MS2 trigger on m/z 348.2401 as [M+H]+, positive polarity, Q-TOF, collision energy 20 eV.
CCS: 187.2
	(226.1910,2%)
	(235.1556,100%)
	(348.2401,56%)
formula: C18H29N5O2
fragments: 235.1556 C12H19N4O+
smiles: CC(C(=O)N1CCCCC1)N1CCN(C(=O)Cc2cnn(C)c2)CC1
